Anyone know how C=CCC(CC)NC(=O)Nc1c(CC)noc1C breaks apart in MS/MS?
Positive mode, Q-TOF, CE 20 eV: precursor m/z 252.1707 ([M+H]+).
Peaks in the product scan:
[72.044,22], [83.086,5] "C6H11+", [100.112,2] "C6H14N+", [113.071,100] "C5H9N2O+", [153.066,2] "C7H9N2O2+", [155.082,5] "C7H11N2O2+", [170.092,3] "C7H12N3O2+", [210.125,16] "C10H16N3O2+", [252.171,90] "C13H22N3O2+"
Ion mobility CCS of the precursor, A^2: 157.8
